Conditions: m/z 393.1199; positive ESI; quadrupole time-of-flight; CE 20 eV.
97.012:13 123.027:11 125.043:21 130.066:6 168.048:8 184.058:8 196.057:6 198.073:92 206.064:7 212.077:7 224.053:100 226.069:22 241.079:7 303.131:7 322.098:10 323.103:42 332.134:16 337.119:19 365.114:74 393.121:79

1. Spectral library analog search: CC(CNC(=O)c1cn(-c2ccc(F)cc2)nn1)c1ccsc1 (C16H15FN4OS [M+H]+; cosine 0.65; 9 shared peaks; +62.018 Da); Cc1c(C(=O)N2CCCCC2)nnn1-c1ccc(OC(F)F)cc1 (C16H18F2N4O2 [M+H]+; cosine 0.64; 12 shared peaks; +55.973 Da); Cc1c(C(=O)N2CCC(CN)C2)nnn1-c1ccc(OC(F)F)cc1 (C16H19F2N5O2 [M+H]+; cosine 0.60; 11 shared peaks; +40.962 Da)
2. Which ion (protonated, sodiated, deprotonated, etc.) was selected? [M+H]+
3. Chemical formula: C18H18F2N4O2S
4. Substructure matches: amide, benzene ring, thiophene
5. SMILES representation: Cc1c(C(=O)NCCCc2cccs2)nnn1-c1ccc(OC(F)F)cc1
